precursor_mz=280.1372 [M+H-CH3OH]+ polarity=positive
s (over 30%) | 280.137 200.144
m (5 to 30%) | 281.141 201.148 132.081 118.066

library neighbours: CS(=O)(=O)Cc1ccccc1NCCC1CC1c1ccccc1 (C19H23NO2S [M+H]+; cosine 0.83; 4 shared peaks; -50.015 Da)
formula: C16H25NO3S
groups: sulfone, methoxy, aniline nitrogen, benzene ring
smiles: COC(CNc1ccccc1CS(C)(=O)=O)C1CCCC1
instrument: Bruker timsTOF Pro 2
collision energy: 20 eV
ccs: 165.7
